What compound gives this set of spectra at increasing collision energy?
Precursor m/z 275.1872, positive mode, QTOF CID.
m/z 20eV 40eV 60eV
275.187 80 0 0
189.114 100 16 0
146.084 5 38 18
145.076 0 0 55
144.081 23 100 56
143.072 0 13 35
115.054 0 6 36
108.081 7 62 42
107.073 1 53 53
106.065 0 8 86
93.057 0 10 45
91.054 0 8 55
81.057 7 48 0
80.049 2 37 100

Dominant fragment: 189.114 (C10H13N4+) at low energy, 80.049 (C5H6N+) at high energy.
How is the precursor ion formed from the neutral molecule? [M+H]+
Note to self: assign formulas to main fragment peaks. 189.114 C10H13N4+, 91.054 C7H7+, 81.057 C5H7N+, 80.049 C5H6N+
What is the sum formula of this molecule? C15H22N4O
Compound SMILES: Cc1ccccc1-n1cc(CNC(CC)C(C)O)nn1
What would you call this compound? 3-({[1-(2-methylphenyl)-1H-1,2,3-triazol-4-yl]methyl}amino)pentan-2-ol
